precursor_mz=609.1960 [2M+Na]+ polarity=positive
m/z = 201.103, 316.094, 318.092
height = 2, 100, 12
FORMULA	C13H16ClN5O
GROUPS	amide, primary amine, benzene ring, aryl chloride
SMILES	CCN(C(=O)c1cn(CCN)nn1)c1cccc(Cl)c1
NAME	1-(2-aminoethyl)-N-(3-chlorophenyl)-N-ethyl-1H-1,2,3-triazole-4-carboxamide
INSTRUMENT	Bruker timsTOF Pro 2
COLLISION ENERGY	20/40/60 eV combined
CCS	251.1
